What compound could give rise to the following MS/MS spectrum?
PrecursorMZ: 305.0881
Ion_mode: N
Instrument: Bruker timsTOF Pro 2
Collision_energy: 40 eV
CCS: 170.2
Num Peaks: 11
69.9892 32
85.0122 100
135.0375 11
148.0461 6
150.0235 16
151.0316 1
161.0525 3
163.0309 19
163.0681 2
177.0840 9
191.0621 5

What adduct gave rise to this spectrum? [M-H]-
Anyone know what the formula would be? C14H15FN4OS
Give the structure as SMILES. CCc1nnsc1C(=O)Nc1ccc(F)cc1NC1CC1
